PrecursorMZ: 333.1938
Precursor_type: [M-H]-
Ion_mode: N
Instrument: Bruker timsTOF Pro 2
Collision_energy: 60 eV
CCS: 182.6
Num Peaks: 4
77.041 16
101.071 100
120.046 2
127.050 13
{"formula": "C17H26N4O3", "fragments": "127.050 C5H7N2O2-; 101.071 C4H9N2O-; 77.041 C6H5-", "smiles": "CCCNC(=O)NC(C)(C)C(=O)NCCNC(=O)c1ccccc1"}
